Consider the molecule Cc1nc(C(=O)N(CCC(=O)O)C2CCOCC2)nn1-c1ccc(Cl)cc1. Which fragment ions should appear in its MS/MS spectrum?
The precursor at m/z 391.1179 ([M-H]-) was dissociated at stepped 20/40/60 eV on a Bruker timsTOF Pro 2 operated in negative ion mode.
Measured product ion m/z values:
pico m/z 192.0333, int. 100 | pico m/z 319.0959, int. 47 | pico m/z 391.1154, int. 35 | pico m/z 192.0276, int. 14 | pico m/z 151.0061, int. 8
CCS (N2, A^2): 205.5
